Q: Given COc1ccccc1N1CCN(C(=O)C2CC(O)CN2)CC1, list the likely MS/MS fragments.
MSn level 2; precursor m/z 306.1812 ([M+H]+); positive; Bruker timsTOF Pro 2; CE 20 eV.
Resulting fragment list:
68.0496 3
86.0602 44
183.1126 3
193.1340 100
288.1710 9
306.1818 73
Ion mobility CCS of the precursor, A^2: 177.8
